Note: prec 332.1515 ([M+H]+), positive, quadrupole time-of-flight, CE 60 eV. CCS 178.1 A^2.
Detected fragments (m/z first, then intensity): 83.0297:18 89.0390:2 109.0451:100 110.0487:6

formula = C16H18FN5O2
groups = amide; lactam; benzene ring; aryl fluoride
smiles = Cc1c(NC(=O)C2(C)CNC(=O)C2)nnn1Cc1ccccc1F
